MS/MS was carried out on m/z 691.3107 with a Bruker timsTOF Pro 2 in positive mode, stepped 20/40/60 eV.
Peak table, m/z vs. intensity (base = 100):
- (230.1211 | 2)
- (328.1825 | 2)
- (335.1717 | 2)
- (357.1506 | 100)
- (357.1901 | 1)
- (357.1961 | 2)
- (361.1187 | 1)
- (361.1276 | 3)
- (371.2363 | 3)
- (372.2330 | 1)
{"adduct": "[2M+Na]+", "formula": "C17H20F2N4O"}
